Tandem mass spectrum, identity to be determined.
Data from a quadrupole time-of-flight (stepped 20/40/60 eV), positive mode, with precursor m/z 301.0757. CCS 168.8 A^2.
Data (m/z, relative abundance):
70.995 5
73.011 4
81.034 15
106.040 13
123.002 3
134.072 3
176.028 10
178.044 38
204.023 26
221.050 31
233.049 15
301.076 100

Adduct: [M+H]+. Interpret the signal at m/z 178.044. C8H8N3S+. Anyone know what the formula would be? C14H12N4O2S. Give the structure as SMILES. s1c(-c2ncccn2)nc(C)c1C(=O)NCc1ccco1. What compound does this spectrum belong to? N-[(furan-2-yl)methyl]-4-methyl-2-(pyrimidin-2-yl)-1,3-thiazole-5-carboxamide.
